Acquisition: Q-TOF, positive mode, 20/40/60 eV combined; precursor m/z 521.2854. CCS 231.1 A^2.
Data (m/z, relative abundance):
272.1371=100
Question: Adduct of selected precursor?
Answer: [2M+Na]+
Question: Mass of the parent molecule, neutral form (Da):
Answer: 249.1477
Question: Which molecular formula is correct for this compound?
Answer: C13H19N3O2
Question: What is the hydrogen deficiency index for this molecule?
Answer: 6
